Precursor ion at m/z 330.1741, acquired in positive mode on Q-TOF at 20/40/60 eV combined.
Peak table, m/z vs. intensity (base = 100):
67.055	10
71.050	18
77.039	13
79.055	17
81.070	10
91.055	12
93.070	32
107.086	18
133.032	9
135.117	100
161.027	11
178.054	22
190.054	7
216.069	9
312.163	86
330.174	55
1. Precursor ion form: [M+H]+
2. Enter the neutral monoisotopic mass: 329.1661
3. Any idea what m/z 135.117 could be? C10H15+
4. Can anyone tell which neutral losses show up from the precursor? H2O (water) to 312.163
5. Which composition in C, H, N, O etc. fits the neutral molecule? C16H27NO4S
6. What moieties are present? amide
7. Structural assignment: CS(=O)(=O)C1(C(=O)NCC2CCC3(CCCCC3)O2)CCC1
